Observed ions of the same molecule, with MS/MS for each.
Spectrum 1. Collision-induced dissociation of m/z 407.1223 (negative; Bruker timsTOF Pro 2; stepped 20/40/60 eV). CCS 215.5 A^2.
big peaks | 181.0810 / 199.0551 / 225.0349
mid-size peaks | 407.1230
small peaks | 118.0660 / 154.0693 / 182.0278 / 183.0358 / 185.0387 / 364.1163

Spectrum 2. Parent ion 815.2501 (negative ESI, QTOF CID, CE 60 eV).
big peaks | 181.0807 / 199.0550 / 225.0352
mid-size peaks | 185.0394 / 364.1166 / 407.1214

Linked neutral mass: 408.1296 from 407.1223 as [M-H]-; 408.1287 from 815.2501 as [2M-H]-
{"formula": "C18H24N4O3S2", "fragments": "from the [M-H]- precursor, 364.1163 C17H22N3O2S2-, 185.0387 C7H9N2O2S-, 181.0810 C9H13N2S-, 154.0693 C8H12NS-", "smiles": "CCC1CCc2nc(NC(=O)NCc3ccc(S(N)(=O)=O)cc3C)sc2C1"}
